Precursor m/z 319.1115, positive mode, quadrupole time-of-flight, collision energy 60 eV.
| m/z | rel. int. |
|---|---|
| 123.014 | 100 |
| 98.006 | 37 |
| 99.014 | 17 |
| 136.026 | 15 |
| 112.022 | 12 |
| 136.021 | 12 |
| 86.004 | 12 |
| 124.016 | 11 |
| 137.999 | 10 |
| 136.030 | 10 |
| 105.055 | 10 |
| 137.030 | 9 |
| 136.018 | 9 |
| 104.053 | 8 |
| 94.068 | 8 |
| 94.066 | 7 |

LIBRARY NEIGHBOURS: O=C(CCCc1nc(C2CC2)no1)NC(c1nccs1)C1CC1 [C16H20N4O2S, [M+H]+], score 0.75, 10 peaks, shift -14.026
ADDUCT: [M+H]+
CANDIDATE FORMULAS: C16H18N2O3S (+1.3 ppm), C14H23O4PS (-3.9 ppm), C15H21Cl2FN2 (-7.4 ppm); 63 CHNOPSFCl formulas within 10 ppm
FORMULA: C16H18N2O3S
FRAGMENTS: 137.030 C7H7NS+; 136.021 C7H6NS+; 123.014 C6H5NS+; 112.022 C5H6NS+; 99.014 C4H5NS+; 98.006 C4H4NS+
SMILES: O=C(NCCc1cccc(O)c1)c1cnc(C2CCCO2)s1
